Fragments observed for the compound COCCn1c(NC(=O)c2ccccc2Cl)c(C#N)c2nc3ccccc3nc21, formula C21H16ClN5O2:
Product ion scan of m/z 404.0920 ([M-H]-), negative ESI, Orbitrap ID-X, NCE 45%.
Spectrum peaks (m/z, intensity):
41.998:21.8 = CNO-,193.051:6.2 = C11H5N4-,208.063:6.3 = C11H6N5-,234.042:38.2 = C12H4N5O-,234.078:8.1 = C13H8N5-,235.062:20.6 = C13H7N4O-,247.050:7.3,260.057:8.5 = C14H6N5O-,267.089:25.6 = C14H11N4O2-,310.073:51.6 = C18H8N5O-,372.066:100.0 = C20H11ClN5O-,404.092:45.8 = C21H15ClN5O2-
